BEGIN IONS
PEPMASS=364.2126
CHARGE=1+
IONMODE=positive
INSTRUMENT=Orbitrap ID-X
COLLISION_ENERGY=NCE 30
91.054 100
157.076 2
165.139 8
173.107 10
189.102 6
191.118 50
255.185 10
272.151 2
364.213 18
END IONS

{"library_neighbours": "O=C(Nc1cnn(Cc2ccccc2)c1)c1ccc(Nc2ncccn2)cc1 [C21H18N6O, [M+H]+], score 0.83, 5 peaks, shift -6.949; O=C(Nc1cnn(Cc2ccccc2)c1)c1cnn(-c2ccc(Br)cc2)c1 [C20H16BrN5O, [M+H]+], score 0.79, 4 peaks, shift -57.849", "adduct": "[M+H]+", "neutral_mass": "363.2059", "formula": "C21H25N5O", "precursor_ion": "C21H26N5O+", "fragments": "191.118 C11H15N2O+; 173.107 C11H13N2+; 91.054 C7H7+", "diagnostic_ions": "91.054 = benzyl/tropylium", "groups": "amide, benzene ring, pyrazole", "smiles": "c1cccc(Cn2cc(NC(=O)c3cn(C)nc3C3CCCCC3)cn2)c1"}
